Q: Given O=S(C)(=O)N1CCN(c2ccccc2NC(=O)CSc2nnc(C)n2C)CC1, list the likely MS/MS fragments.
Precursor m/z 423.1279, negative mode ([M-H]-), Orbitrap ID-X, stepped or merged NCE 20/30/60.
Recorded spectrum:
    55.0295 : 121
    57.9750 : 198
    63.9617 : 75
    78.9851 : 252
    93.9960 : 568
    96.0558 : 154
    114.0122 : 95
    117.0448 : 85
    127.0199 : 99
    128.0277 : 1000
    131.0604 : 167
    168.0223 : 371
    252.0795 : 70
    254.0950 : 892
    345.1480 : 113
    423.1254 : 453
